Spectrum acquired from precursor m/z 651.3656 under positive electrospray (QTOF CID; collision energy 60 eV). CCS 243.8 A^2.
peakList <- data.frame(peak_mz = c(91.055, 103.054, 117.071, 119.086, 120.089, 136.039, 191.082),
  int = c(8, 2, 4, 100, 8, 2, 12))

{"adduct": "[2M+H]+", "neutral_mass": "325.1790", "formula": "C19H23N3O2", "fragments": "191.082 C10H11N2O2+; 119.086 C9H11+; 117.071 C9H9+; 91.055 C7H7+", "diagnostic_ions": "91.055 = benzyl/tropylium", "smiles": "CCc1ccc(CNC(=O)NCc2cccc(C(=O)NC)c2)cc1"}
